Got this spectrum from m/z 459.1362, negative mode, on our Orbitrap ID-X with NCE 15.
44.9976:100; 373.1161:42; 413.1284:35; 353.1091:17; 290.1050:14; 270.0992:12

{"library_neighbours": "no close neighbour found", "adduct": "[M+HCOO]-", "candidate_formulas": "C13H26ClF3N2O7 (-0.2 ppm), C16H21F2N6O3P (-0.2 ppm), C17H20F6N2O3 (+0.4 ppm), C18H24F5O3P (-0.8 ppm), C13H28ClN6O3PS (+2.5 ppm); 95 CHNOPSFCl formulas within 5 ppm", "formula": "C17H20F6N2O3", "name": "flecainide", "smiles": "O=C(NCC1CCCCN1)c1cc(OCC(F)(F)F)ccc1OCC(F)(F)F"}
